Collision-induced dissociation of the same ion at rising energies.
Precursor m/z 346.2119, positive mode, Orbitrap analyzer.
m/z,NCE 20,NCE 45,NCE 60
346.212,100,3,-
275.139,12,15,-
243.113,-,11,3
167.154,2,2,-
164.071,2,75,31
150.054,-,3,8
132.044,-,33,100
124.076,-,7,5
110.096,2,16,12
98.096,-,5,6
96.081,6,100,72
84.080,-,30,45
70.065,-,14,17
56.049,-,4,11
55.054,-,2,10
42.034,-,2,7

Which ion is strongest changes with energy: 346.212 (C19H28N3O3+) at the low end, 132.044 (C8H6NO+) at the high end.
1. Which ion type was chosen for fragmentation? [M+H]+
2. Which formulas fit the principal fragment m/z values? 275.139 C15H19N2O3+; 243.113 C14H15N2O2+; 164.071 C9H10NO2+; 132.044 C8H6NO+; 110.096 C7H12N+; 96.081 C6H10N+; 84.080 C5H10N+; 70.065 C4H8N+
3. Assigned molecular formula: C19H27N3O3
4. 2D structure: COC(=O)c1ccccc1NC(=O)CN1CCC(N2CCCC2)CC1
5. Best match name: methyl 2-({[4-(1-pyrrolidinyl)-1-piperidinyl]acetyl}amino)benzoate
